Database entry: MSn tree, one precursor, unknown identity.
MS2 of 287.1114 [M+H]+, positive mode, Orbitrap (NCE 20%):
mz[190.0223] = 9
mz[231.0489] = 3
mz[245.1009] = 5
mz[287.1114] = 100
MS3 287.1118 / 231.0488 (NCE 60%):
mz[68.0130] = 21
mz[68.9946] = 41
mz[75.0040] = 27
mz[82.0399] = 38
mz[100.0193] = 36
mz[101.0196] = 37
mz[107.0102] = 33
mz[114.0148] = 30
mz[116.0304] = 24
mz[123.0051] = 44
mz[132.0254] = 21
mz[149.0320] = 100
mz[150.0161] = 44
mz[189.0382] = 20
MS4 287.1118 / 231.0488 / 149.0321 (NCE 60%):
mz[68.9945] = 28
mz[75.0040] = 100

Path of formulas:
C12H14F3N4O+, minus C4H8 gives C8H6F3N4O+, minus C3H2N2O gives C5H4F3N2+
Top-ranked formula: C12H13F3N4O. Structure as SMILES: CCC(C)C1=NN(c2ccc(C(F)(F)F)nn2)C(=O)C1.
